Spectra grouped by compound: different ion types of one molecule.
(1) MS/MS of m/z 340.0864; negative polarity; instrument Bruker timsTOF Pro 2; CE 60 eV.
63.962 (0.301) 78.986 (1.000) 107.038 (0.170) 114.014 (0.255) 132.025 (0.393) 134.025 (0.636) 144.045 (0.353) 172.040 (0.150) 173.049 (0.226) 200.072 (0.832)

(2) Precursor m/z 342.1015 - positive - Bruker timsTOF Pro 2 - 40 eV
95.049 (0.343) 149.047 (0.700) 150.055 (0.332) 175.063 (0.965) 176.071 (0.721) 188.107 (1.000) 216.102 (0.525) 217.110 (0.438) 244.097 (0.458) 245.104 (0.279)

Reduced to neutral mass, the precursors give 341.0937 from 340.0864 as [M-H]-; 341.0942 from 342.1015 as [M+H]+.
FORMULA: C15H19NO6S
FRAGMENTS: from the [M-H]- precursor, 200.072 C12H10NO2-, 134.025 C7H4NO2-, 132.025 C5H8O2S-, 78.986 CH3O2S-, 63.962 O2S-
NAME: 4-(1-methanesulfonylcyclopentaneamido)-2-methoxybenzoic acid
SMILES: COc1cc(NC(=O)C2(S(C)(=O)=O)CCCC2)ccc1C(=O)O
